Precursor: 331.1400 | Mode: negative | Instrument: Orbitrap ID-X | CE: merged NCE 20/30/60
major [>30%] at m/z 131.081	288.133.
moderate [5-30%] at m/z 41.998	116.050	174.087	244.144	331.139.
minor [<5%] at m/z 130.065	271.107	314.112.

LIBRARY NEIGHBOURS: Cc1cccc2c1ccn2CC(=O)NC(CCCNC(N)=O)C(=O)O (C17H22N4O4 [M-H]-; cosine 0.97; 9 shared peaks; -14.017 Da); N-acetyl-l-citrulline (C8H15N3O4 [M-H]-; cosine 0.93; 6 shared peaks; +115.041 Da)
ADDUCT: [M-H]-
NEUTRAL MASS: 332.1485
CANDIDATE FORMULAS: C18H27Cl2F (-0.3 ppm), C14H22F2N4OS (-2.9 ppm), C16H20N4O4 (-3.5 ppm); 25 CHNOPSFCl formulas within 5 ppm
FORMULA: C16H20N4O4
NEUTRAL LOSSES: CHNO (isocyanic acid) to 288.133
CLASS: Organic acids and derivatives > Carboxylic acids and derivatives > Amino acids, peptides, and analogues
SMILES: NC(=O)NCCCC(NC(=O)Cn1ccc2ccccc21)C(=O)O
NAME: EiM08-11096
